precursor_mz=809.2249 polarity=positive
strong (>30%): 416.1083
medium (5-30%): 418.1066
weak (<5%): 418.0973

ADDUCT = [2M+Na]+
FORMULA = C18H23N3O3S2
INSTRUMENT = Bruker timsTOF Pro 2
COLLISION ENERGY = 40 eV
CCS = 251.6
